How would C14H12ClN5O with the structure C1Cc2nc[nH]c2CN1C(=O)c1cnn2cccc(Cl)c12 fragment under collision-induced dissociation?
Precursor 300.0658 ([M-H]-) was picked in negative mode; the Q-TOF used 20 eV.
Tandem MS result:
**major** 93.0458 [C5H5N2-], 194.0132 [C8H5ClN3O-]
**moderate** 122.0731 [C6H8N3-], 148.0523 [C7H6N3O-], 158.0378, 300.0650 [C14H11ClN5O-]
**minor** 151.0089
Ion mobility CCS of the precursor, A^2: 170.3
